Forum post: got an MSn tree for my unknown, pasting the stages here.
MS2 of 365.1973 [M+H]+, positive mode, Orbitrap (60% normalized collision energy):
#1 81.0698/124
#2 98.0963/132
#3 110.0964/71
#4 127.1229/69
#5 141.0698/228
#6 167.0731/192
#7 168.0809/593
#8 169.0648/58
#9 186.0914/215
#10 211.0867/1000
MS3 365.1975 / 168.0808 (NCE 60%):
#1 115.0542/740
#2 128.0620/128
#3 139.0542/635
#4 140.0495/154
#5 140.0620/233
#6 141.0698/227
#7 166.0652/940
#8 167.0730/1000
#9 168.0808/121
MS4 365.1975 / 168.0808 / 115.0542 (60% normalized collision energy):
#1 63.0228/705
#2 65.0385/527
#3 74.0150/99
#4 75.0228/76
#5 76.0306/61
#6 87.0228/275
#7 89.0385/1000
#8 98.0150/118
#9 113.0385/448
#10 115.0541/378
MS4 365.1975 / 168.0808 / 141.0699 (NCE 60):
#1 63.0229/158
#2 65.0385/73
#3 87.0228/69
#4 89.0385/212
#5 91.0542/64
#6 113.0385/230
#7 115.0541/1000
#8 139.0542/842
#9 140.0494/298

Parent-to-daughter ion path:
C21H25N4O2+, minus C9H15N3O2 gives C12H10N+, minus C3H3N gives C9H7+
C21H25N4O2+, minus C9H15N3O2 gives C12H10N+, minus CHN gives C11H9+
{"formula": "C21H24N4O2", "smiles": "Cc1nc(NC(=O)N2CC(=O)NC3CCCCC32)ccc1-c1ccccc1"}
